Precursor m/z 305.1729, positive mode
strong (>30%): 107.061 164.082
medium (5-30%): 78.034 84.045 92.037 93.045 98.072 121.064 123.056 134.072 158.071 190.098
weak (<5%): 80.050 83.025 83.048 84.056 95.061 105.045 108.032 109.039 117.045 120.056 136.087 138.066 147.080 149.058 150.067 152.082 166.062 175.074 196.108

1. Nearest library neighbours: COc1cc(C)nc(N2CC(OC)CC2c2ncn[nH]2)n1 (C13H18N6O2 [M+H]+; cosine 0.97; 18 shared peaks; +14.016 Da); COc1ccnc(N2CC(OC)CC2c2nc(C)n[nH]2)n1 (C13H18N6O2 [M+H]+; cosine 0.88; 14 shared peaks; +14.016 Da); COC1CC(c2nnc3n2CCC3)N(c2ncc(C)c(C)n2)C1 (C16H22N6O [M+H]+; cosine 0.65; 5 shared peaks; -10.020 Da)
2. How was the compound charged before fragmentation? [M+H]+
3. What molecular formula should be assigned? C14H20N6O2
4. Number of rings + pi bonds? 8
5. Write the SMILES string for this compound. COc1cc(C)nc(N2CC(OC)CC2c2nc(C)n[nH]2)n1
6. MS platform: Bruker timsTOF Pro 2
7. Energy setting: 60 eV
8. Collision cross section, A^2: 168.5
